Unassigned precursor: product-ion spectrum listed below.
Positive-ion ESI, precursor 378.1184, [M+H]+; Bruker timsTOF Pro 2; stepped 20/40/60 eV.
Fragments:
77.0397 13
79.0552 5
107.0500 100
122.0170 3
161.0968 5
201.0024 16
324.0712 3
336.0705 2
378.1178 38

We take [M+H]+, so the intact neutral weighs 378.1184 - 1.0073 = 377.1111 Da.
10 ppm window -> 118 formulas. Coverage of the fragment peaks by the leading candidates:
C18H19NO8 +0.2 ppm, 100%
C20H16FN5S +0.2 ppm, 100%
C13H16N9O3P -0.7 ppm, 100%
C19H15N5O4 -3.4 ppm, 100%
C19H20FNO4S +3.8 ppm, 100%
In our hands C19H20FNO4S and C18H19NO8 covered the product ions equally; we went with C19H20FNO4S (+3.8 ppm, RDBE 10).
Proposed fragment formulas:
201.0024 C8H6FO3S+, loss of C11H15NO
122.0170 C7H3FO+, loss of C12H18NO3S
Fragment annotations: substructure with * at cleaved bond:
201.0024 *C(=O)c1cc(S(C)(=O)=O)ccc1F
122.0170 *C(=O)c1cc(*)ccc1F
The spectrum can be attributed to N-(cyclopropylmethyl)-2-fluoro-N-[(3-hydroxyphenyl)methyl]-5-methanesulfonylbenzamide, C19H20FNO4S, CS(=O)(=O)c1ccc(F)c(C(=O)N(Cc2cccc(O)c2)CC2CC2)c1.
